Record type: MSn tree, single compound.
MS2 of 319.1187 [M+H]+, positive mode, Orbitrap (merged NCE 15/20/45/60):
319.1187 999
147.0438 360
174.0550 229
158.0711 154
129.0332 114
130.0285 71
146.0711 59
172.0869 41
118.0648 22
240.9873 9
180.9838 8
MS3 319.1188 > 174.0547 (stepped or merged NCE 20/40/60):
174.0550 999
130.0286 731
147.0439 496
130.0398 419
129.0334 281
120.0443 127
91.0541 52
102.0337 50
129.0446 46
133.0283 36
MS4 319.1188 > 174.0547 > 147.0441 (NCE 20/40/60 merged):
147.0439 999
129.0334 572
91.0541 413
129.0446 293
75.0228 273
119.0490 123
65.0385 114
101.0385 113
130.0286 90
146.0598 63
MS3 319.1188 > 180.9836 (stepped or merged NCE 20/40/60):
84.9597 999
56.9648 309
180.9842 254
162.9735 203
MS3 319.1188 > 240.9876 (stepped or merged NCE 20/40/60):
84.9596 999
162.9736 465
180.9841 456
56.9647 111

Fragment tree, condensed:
C18H15N4O2+ -(C8H7N3)-> C10H8NO2+ -(CHN)-> C9H7O2+
Formula	C18H14N4O2
Smiles	O=C1c2ccccc2C(=O)N1CCn1ccc(-c2cccnc2)n1
